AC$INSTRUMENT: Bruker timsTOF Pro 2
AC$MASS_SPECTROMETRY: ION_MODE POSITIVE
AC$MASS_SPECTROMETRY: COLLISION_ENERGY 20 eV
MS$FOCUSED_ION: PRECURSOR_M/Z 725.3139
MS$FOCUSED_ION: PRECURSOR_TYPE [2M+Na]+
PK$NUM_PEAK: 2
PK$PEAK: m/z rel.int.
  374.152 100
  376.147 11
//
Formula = C17H25N3O3S
Precursor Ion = C34H50N6NaO6S2+
